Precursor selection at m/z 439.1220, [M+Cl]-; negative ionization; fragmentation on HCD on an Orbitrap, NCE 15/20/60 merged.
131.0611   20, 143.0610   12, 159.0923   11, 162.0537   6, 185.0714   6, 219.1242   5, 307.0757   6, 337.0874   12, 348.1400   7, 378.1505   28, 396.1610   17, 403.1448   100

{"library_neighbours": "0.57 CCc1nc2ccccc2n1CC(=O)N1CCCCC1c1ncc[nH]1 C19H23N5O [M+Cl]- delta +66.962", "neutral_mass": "404.1536", "formula": "C24H21FN2O3", "precursor_ion": "C24H21ClFN2O3-", "fragments": "403.1448 C24H20FN2O3-, 378.1505 C23H21FNO3-, 159.0923 C10H11N2-, 143.0610 C9H7N2-, 131.0611 C8H7N2-", "class": "Benzenoids > Naphthalenes", "smiles": "Fc1ccc(C(C)C(=O)Nc2cc(C#N)ccc2CCCC(=O)O)c2ccccc12", "name": "ONO-AE3-208"}
